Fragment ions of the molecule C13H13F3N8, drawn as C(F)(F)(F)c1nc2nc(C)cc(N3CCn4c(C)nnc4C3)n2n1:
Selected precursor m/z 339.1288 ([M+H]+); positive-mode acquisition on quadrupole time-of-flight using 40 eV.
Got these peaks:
244.0810 Th, 100 = C9H9F3N5+
96.0569 Th, 22 = C4H6N3+
177.0392 Th, 12
339.1297 Th, 8 = C13H14F3N8+
217.0704 Th, 7
224.0753 Th, 6 = C9H8F2N5+
242.0652 Th, 3 = C9H7F3N5+
